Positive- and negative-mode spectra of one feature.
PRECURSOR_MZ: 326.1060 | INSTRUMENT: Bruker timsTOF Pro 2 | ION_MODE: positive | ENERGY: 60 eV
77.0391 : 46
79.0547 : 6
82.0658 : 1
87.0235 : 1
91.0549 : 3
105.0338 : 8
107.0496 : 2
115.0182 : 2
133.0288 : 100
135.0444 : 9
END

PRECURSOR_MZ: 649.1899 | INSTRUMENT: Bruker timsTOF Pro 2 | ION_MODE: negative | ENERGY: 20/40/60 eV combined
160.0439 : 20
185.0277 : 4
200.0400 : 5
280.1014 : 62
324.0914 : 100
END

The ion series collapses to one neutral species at 325.0987 from 326.1060 as [M+H]+, 325.0986 from 649.1899 as [2M-H]-.
{"formula": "C15H19NO5S", "fragments": "from the [2M-H]- precursor, 324.0914 C15H18NO5S-, 280.1014 C14H18NO3S-, 185.0277 C8H9O3S-, 160.0439 C6H10NO2S-", "smiles": "COCc1cc(C(=O)O)cc(S(=O)(=O)N2CC=C(C)CC2)c1"}
